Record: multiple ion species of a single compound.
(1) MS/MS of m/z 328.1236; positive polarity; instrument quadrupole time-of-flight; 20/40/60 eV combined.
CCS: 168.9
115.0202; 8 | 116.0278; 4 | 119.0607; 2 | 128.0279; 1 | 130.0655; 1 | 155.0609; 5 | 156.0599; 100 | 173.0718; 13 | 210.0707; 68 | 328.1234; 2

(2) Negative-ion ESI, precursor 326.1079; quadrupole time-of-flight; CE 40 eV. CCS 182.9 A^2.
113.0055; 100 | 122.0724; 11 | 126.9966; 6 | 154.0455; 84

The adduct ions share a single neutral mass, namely 327.1163 from 328.1236 as [M+H]+; 327.1152 from 326.1079 as [M-H]-.
Give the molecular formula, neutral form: C16H17N5OS
Fragment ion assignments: from the [M+H]+ precursor, 210.0707 C9H12N3OS+; 173.0718 C10H9N2O+; 156.0599 C6H10N3S+; 155.0609 C10H7N2+; 116.0278 C3H6N3S+
Compound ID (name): N-(2-cyanophenyl)-3-{[5-methyl-4-(prop-2-en-1-yl)-4H-1,2,4-triazol-3-yl]sulfanyl}propanamide
Molecular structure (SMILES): C=CCn1c(C)nnc1SCCC(=O)Nc1ccccc1C#N
